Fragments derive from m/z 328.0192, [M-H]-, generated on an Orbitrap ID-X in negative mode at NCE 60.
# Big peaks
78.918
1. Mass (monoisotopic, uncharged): 329.0263
2. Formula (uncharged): C13H16BrNO4
3. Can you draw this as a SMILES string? CC(C)(C)OC(=O)NC(C(=O)O)c1ccc(Br)cc1
